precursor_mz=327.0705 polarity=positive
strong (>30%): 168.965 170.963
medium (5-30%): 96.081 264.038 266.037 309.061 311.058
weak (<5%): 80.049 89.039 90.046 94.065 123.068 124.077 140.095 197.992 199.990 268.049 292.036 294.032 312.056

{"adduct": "[M+H]+", "formula": "C14H19BrN2O2", "smiles": "NC(=O)CC1(O)CCCN(Cc2cccc(Br)c2)C1", "instrument": "Bruker timsTOF Pro 2", "collision_energy": "40 eV", "ccs": "166.2"}
